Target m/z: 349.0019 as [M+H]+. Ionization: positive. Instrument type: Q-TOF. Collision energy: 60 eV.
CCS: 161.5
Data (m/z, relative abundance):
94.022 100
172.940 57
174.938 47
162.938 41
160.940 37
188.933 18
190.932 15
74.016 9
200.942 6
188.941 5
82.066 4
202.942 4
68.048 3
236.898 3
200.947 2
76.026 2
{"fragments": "172.940 C6H3BrF+; 94.022 C6H3F+; 82.066 C5H8N+; 74.016 C6H2+", "formula": "C12H14BrFN2O2S", "groups": "nitrile; sulfonamide; benzene ring; aryl fluoride; aryl bromide", "smiles": "CC(C#N)CN(CC)S(=O)(=O)c1ccc(Br)cc1F", "name": "4-bromo-N-(2-cyano-2-methylethyl)-N-ethyl-2-fluorobenzene-1-sulfonamide"}
